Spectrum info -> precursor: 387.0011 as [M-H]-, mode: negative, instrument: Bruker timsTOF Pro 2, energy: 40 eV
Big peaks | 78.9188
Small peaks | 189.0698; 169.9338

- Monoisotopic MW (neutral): 388.0092
- Composition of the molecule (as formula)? C14H17BrN2O4S
- Assign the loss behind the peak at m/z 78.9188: C14H16N2O4S
- Characteristic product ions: 78.9188 = bromide
- Assigned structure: O=C(O)c1cc(Br)cc(S(=O)(=O)N2CCN3CCCC3C2)c1
